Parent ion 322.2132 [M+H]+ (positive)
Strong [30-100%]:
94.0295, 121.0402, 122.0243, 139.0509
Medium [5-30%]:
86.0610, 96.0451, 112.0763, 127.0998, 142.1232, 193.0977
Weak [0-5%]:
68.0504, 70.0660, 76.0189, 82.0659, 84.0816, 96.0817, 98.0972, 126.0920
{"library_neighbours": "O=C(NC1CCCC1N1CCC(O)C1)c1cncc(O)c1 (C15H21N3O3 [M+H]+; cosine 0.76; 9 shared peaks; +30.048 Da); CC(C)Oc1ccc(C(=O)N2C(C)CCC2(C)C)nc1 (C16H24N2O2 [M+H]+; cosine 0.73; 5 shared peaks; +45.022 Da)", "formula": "C17H27N3O3", "fragments": "142.1232 C8H16NO+, 139.0509 C6H7N2O2+, 122.0243 C6H4NO2+, 121.0402 C6H5N2O+, 112.0763 C6H10NO+, 96.0451 C5H6NO+, 94.0295 C5H4NO+, 86.0610 C4H8NO+", "smiles": "C1CN(CC(C)(C)NC(=O)c2cncc(OC(C)C)c2)CCO1", "instrument": "Bruker timsTOF Pro 2", "collision_energy": "60 eV", "ccs": "185.6"}
